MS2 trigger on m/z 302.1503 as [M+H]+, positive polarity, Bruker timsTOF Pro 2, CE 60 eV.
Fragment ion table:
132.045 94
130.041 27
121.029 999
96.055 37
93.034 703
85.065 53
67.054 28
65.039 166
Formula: C16H19N3O3
Rdbe: 9
Groups: amide, benzene ring, pyrazole
Smiles: c1cc(C(=O)Nc2cnn(C)c2)ccc1OCC1CCCO1
